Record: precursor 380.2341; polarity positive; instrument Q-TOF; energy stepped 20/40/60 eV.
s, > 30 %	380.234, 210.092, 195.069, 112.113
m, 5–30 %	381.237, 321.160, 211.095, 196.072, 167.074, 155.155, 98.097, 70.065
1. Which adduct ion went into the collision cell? [M+H]+
2. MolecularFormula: C23H29N3O2
3. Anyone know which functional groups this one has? methoxy; secondary amine; tertiary amine; benzene ring; piperidine
4. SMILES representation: COc1ccc2ccccc2c1-c1cc(CN2CCC(NC(C)C)CC2)on1
